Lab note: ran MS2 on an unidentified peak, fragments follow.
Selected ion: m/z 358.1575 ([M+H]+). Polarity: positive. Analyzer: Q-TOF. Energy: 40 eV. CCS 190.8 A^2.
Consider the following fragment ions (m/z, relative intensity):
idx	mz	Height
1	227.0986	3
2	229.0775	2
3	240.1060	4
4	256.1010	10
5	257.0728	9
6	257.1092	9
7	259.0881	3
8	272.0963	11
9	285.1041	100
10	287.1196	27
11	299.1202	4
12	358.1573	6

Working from [M+H]+: M = 358.1575 - 1.0073 = 357.1502 Da.
Mass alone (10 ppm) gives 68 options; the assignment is C19H20FN3O3, error +3.8 ppm, RDBE 11.
Can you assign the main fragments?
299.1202 C17H16FN2O2+, loss of C2H5NO
287.1196 C16H16FN2O2+, loss of C3H5NO
285.1041 C16H14FN2O2+, loss of C3H7NO
272.0963 C15H13FN2O2+, loss of C4H8NO
257.1092 C15H14FN2O+, loss of C4H7NO2
257.0728 C14H10FN2O2+, loss of C5H11NO
256.1010 C15H13FN2O+, loss of C4H8NO2
Pretty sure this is CCn1c(-c2ccc(OCC(=O)NC)c(OC)c2)nc2cc(F)ccc21 - formula checks out as C19H20FN3O3.
